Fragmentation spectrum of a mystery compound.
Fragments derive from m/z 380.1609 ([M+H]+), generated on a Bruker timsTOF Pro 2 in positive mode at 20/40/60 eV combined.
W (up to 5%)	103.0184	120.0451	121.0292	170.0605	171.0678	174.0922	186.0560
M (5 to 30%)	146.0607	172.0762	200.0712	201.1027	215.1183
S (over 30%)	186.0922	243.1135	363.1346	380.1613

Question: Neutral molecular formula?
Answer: C21H21N3O4
Question: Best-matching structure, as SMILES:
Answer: NC(=O)c1ccc(OCC(=O)N2CCCC(c3nc4ccccc4o3)C2)cc1
Question: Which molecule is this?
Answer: 4-{2-[3-(1,3-benzoxazol-2-yl)piperidin-1-yl]-2-oxoethoxy}benzamide
